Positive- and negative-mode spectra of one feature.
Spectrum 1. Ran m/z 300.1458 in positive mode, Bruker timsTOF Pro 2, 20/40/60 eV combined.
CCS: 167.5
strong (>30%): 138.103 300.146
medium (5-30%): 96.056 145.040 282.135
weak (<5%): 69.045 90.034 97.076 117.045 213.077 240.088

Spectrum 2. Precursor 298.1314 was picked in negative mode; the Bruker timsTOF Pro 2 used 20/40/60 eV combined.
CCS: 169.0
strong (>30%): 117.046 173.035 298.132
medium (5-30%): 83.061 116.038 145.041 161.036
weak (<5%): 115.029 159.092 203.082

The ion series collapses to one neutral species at 299.1385 from 300.1458 as [M+H]+, 299.1387 from 298.1314 as [M-H]-.
Which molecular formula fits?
C15H17N5O2
Exercise: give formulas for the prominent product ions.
from the [M+H]+ precursor, 282.135 C15H16N5O+; 145.040 C8H5N2O+; 138.103 C7H12N3+; 117.045 C7H5N2+; 96.056 C4H6N3+
Please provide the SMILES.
CCCn1c(C)nnc1COC(=O)c1cccc2cn[nH]c12
